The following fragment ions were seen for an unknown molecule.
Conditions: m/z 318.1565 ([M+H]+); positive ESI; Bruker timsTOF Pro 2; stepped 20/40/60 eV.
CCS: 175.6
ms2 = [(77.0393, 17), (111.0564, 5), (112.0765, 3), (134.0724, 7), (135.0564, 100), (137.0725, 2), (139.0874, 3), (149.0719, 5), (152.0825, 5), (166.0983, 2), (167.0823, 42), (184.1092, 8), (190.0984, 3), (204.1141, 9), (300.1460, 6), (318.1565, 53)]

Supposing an [M+H]+ ion, M works out to 318.1565 - 1.0073 = 317.1492 Da.
Considering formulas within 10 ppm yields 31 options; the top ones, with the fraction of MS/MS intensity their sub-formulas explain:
C15H19N5O3 +1.4 ppm, 100%
C12H20FN5O4 -2.2 ppm, 100%
C13H24N3O4P -3.8 ppm, 100%
C10H20ClN9O +4.1 ppm, 100%
Tie-break: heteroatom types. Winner C15H19N5O3 (+1.4 ppm, RDBE 9); runner-up C12H20FN5O4 needs more element kinds.
Fragments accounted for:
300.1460 C15H18N5O2+, loss of water (H2O)
204.1141 C11H14N3O+, loss of C4H6N2O2
184.1092 C8H14N3O2+, loss of C7H6N2O
167.0823 C8H11N2O2+, loss of C7H9N3O
152.0825 C7H10N3O+, loss of C8H10N2O2
149.0719 C8H9N2O+, loss of C7H11N3O2
135.0564 C7H7N2O+, loss of C8H13N3O2
134.0724 C7H8N3+, loss of C8H12N2O3
111.0564 C5H7N2O+, loss of C10H13N3O2
Structural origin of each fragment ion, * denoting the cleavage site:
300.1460 *CC(NC(=O)c1cc(C2CC2)[nH]n1)C(C*)Oc1cnn(C)c1
184.1092 *NC1COCC1Oc1cnn(C)c1
167.0823 *C1COCC1Oc1cnn(C)c1
152.0825 *NC(=O)c1cc(C2CC2)[nH]n1
With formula C15H19N5O3, the structure that explains the spectrum is Cn1cc(OC2COCC2NC(=O)c2cc(C3CC3)[nH]n2)cn1.
